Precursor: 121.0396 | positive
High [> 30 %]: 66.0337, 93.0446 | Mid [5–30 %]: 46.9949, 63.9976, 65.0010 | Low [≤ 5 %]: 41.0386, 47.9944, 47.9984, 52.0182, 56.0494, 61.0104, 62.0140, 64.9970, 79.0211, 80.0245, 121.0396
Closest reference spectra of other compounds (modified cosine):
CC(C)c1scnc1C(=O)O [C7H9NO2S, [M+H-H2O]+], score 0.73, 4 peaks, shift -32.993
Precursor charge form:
[M+H-H2O]+
Which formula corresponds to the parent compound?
C6H6N2O2
Likely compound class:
Azoles / Imidazoles
Proposed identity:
urocanic acid
Give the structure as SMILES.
O=C(O)C=Cc1cnc[nH]1
It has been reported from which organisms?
Homo sapiens
MS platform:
Orbitrap ID-X
Which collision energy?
NCE 60
